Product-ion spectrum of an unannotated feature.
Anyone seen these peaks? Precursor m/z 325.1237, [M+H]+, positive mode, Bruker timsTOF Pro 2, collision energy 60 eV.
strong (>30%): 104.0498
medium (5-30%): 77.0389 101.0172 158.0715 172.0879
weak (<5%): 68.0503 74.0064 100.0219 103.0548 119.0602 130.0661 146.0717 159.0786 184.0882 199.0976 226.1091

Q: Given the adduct [M+H]+, what is the neutral mass? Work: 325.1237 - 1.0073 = 324.1164 Da.
Accurate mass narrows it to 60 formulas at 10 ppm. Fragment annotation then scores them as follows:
C13H17FN6OS -1.3 ppm, 100%
C16H16N6S +2.2 ppm, 98%
C15H21ClN4S -3.5 ppm, 95%
C13H14F2N6O2 +5.5 ppm, 94%
C8H12F4N10 -5.6 ppm, 93%
Tie-break: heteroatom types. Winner C16H16N6S (+2.2 ppm, RDBE 12); runner-up C13H17FN6OS needs more element kinds.
Main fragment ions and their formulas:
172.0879 C10H10N3+, loss of C6H7N3S
159.0786 C9H9N3+, loss of C7H8N3S
158.0715 C9H8N3+, loss of C7H9N3S
77.0389 C6H5+, loss of C10H12N6S; phenyl
Substructure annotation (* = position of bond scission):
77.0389 *c1ccccc1
Output: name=3-cyclopropyl-5-{3-phenyl-5H,6H,7H,8H-[1,2,4]triazolo[4,3-a]pyrazin-7-yl}-1,2,4-thiadiazole; formula=C16H16N6S; smiles=c1ccc(-c2nnc3n2CCN(c2nc(C4CC4)ns2)C3)cc1
